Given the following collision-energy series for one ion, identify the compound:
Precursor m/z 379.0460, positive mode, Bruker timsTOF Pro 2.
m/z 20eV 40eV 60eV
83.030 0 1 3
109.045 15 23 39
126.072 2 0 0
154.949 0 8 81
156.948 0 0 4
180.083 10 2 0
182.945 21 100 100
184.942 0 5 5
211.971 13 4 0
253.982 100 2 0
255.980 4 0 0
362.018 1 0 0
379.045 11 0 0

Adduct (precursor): [M+H]+
Peak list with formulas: 253.982 C10H9BrNO2+; 154.949 C6H4Br+; 109.045 C7H6F+
What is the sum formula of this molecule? C17H16BrFN2O2
Suggested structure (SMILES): O=C(CCNC(=O)c1ccc(Br)cc1)NCc1ccc(F)cc1
